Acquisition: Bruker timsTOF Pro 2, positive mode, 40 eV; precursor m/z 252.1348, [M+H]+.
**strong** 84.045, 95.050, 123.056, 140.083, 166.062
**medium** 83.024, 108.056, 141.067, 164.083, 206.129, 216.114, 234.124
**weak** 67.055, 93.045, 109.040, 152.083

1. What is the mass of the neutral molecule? 251.1270
2. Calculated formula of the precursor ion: C12H18N3O3+
3. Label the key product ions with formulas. 140.083 C6H10N3O+; 123.056 C6H7N2O+; 95.050 C6H7O+
4. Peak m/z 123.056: C6H7N2O+
5. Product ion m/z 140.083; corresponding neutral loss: C6H8O2
6. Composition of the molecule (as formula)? C12H17N3O3
7. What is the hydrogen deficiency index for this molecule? 6
8. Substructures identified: carboxylic acid, methoxy, aniline nitrogen, pyrimidine
9. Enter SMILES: c1(NC2CCCC2C(=O)O)nc(C)cc(OC)n1
